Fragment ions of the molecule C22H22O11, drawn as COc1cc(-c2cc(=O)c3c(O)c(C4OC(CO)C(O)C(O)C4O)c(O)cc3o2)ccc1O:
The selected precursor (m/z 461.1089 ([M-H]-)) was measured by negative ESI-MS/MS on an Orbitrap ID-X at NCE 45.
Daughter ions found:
297.040 3.1 <C16H9O6->, 298.048 73.3 <C16H10O6->, 299.056 4.1 <C16H11O6->,
311.055 2.8 <C17H11O6->, 312.063 3.2 <C17H12O6->, 313.071 13.9 <C17H13O6->,
341.066 100.0 <C18H13O7->, 353.066 8.0 <C19H13O7->, 371.077 26.6 <C19H15O8->,
383.077 2.2 <C20H15O8->
